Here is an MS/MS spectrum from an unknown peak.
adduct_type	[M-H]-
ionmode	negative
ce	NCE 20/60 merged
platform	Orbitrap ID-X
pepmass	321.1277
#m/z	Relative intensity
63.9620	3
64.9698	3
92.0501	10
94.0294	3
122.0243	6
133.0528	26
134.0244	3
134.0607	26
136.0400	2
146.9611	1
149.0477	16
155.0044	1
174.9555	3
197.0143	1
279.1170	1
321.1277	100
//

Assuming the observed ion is [M-H]-, M is 321.1277 + 1.0073 = 322.1350 Da.
22 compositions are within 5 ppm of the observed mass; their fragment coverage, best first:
C16H22N2O3S -0.4 ppm, 96%
C10H23N6O2PS +2.8 ppm, 94%
C13H23FN2O4S -4.0 ppm, 93%
C9H19FN8O2S +4.4 ppm, 93%
C11H17F3N6O2 -4.8 ppm, 86%
Result: C16H22N2O3S explains the most MS/MS signal at -0.4 ppm, RDBE 7.
Assigned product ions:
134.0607 C8H8NO-, loss of C8H13NO2S
133.0528 C8H7NO-, loss of C8H14NO2S
92.0501 C6H6N-, loss of C10H15NO3S
64.9698 HO2S-, loss of C16H20N2O
63.9620 O2S-, loss of C16H21N2O
Here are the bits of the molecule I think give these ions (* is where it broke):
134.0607 *c1ccc(NC(C)=O)cc1
133.0528 *c1ccc(NC(C)=O)cc1
92.0501 *Nc1ccc(*)cc1
Formula C16H22N2O3S - structure CC(=O)Nc1ccc(S(=O)(=O)NCC2CC3CCC2C3)cc1.
